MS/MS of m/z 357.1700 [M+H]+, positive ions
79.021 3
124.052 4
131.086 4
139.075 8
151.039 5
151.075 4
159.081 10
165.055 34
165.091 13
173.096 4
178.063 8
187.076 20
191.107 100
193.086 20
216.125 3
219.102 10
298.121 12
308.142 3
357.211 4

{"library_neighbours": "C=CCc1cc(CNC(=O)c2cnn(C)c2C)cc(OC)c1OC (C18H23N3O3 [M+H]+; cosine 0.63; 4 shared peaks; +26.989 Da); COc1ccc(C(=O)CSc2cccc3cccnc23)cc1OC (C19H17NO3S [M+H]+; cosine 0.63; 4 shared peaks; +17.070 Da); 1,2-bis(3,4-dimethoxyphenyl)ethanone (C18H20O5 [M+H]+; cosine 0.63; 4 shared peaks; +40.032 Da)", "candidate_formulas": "C14H24N6O3S (-0.9 ppm), C21H24O5 (+1.0 ppm), C16H27F3O3S (-1.6 ppm); 30 CHNOPSFCl formulas within 5 ppm", "formula": "C21H24O5", "fragments": "193.086 C11H13O3+, 191.107 C12H15O2+, 187.076 C12H11O2+, 165.091 C10H13O2+, 165.055 C9H9O3+", "class": "Stilbenes", "smiles": "C=CCc1cc(OC)c(O)c(C(C)C(=O)c2ccc(OC)c(OC)c2)c1", "name": "Carinatone", "main_family": "Myristicaceae", "instrument": "Orbitrap ID-X", "collision_energy": "NCE 30"}
